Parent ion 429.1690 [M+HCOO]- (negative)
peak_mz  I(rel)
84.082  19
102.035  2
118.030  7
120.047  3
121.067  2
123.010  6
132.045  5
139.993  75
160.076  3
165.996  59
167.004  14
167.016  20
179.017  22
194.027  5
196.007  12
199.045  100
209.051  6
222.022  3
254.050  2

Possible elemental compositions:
C14H22ClFN10 (+1.7 ppm), C18H28N2O5S (-2.9 ppm), C18H26ClFN4O2 (-5.3 ppm), C19H24N6OS (-6.3 ppm), C19H30ClN2O2P (-6.6 ppm); 90 CHNOPSFCl formulas within 10 ppm
What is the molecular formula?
C18H28N2O5S
Give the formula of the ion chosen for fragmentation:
C19H29N2O7S-
If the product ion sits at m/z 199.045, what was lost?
C10H18N2O4
Which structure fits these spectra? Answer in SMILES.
c1cc(S(=O)(=O)CCOC)ccc1CNC(=O)N1CCC(C)OC(C)C1
Instrument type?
Bruker timsTOF Pro 2
CE:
60 eV
CCS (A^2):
197.7
